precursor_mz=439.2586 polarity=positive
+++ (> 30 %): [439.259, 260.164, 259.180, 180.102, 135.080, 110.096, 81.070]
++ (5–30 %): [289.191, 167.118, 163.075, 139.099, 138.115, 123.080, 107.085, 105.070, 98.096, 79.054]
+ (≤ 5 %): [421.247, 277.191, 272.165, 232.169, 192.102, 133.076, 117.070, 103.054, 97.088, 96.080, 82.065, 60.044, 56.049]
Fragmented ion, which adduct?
[M+H]+
Candidate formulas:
C20H35N6O3P (+1.1 ppm), C26H34N2O4 (-1.2 ppm), C16H36Cl2N10 (+2.7 ppm), C25H37F2O2P (+3.2 ppm); 42 CHNOPSFCl formulas within 5 ppm
State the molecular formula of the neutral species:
C26H34N2O4
Major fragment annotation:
260.164 C16H22NO2+, 259.180 C16H23N2O+, 135.080 C9H11O+, 110.096 C7H12N+, 81.070 C6H9+
Structural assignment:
Cc1ccc(C)c(OCC(=O)NC2CCCCC2NC(=O)COc2cc(C)ccc2C)c1
MS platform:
Orbitrap ID-X
Which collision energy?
NCE 20/30/60 merged
